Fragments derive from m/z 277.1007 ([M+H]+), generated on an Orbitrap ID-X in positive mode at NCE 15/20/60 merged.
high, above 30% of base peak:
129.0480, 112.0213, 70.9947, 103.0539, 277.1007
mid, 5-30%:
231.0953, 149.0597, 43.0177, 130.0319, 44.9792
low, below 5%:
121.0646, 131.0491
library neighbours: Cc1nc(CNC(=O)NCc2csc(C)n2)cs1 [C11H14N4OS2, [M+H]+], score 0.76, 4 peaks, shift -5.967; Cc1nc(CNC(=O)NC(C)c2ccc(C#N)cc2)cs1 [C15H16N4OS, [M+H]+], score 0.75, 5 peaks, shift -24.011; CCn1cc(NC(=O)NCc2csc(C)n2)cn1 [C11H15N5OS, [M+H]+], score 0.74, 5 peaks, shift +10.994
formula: C14H16N2O2S
smiles: Cc1nc(CNC(C)(C(=O)O)c2ccccc2)cs1
